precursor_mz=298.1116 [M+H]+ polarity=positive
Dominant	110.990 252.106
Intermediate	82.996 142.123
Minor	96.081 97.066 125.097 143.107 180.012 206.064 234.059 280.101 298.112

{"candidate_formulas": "C14H17ClFN3O (-0.3 ppm), C14H19NO4S (+2.8 ppm), C12H21F2NOS2 (+3.6 ppm), C8H20N5O3PS (+6.3 ppm), C14H20ClN3S (-7.8 ppm); 29 CHNOPSFCl formulas within 10 ppm", "formula": "C14H19NO4S", "fragments": "280.101 C14H18NO3S+, 252.106 C13H18NO2S+, 143.107 C8H15O2+, 142.123 C8H16NO+, 110.990 C5H3OS+, 96.081 C6H10N+, 82.996 C4H3S+", "smiles": "c1(C(=O)NC2(C(=O)O)CC(OCC)C2(C)C)ccsc1", "instrument": "Bruker timsTOF Pro 2", "collision_energy": "stepped 20/40/60 eV", "ccs": "165.2"}
